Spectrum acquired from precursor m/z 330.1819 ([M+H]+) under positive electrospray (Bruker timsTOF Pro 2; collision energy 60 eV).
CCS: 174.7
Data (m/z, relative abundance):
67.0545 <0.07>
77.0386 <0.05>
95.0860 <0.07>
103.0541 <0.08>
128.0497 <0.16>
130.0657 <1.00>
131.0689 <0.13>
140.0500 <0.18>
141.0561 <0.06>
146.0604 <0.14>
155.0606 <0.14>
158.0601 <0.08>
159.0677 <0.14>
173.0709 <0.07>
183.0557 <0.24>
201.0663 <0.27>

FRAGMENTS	201.0663 C11H9N2O2+; 183.0557 C11H7N2O+; 140.0500 C10H6N+; 130.0657 C9H8N+; 128.0497 C9H6N+
FORMULA	C18H23N3O3
GROUPS	urea; benzene ring; pyridine
SMILES	c1ccc2c(CNC(=O)NCCC3CCCCO3)cc(=O)[nH]c2c1
NAME	3-[2-(oxan-2-yl)ethyl]-1-[(2-oxo-1,2-dihydroquinolin-4-yl)methyl]urea
